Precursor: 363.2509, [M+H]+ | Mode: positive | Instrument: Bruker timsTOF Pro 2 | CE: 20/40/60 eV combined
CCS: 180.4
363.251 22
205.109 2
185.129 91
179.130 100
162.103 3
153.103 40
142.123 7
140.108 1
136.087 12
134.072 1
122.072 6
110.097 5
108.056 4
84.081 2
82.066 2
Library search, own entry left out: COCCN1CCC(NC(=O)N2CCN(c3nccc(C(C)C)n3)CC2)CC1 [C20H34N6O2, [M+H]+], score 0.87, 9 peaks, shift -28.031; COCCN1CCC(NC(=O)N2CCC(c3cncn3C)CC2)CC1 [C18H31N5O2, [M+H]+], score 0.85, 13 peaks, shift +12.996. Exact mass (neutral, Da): 362.2430. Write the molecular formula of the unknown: C18H30N6O2. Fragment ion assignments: 185.129 C9H17N2O2+; 179.130 C9H15N4+; 153.103 C8H13N2O+. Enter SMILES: C1CCN(C(=O)NC2CCN(CCOC)CC2)CCN1c1cccnn1. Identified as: N-[1-(2-methoxyethyl)piperidin-4-yl]-4-(pyridazin-3-yl)-1,4-diazepane-1-carboxamide.
